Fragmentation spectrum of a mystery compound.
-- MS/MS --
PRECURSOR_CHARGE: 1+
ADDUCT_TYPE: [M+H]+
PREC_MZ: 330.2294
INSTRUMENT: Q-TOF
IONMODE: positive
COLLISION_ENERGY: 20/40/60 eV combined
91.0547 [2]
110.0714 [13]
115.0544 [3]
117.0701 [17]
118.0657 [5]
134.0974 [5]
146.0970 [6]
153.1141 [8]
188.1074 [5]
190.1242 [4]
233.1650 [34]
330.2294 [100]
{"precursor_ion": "C18H28N5O+", "fragments": "233.1650 C14H21N2O+, 188.1074 C12H14NO+, 153.1141 C7H13N4+, 146.0970 C10H12N+, 134.0974 C9H12N+, 118.0657 C8H8N+, 117.0701 C9H9+, 110.0714 C5H8N3+", "formula": "C18H27N5O", "groups": "tertiary amine; benzene ring; morpholine", "smiles": "Cc1nnc(CN(C)CC2OCCN(C)C2c2ccccc2)n1C"}
